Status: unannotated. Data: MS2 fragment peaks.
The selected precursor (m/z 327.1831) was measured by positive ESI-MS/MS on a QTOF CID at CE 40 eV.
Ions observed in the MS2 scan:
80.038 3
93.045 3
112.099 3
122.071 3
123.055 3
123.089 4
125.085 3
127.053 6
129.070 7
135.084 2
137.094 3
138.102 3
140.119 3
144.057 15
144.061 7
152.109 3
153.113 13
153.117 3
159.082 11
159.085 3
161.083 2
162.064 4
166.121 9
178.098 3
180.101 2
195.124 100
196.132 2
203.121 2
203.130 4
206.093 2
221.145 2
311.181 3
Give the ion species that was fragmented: [M+H]+
Which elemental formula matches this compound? C18H22N4O2
SMILES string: Cc1cccc(CNC(=O)Nc2cccnc2N2CCOCC2)c1
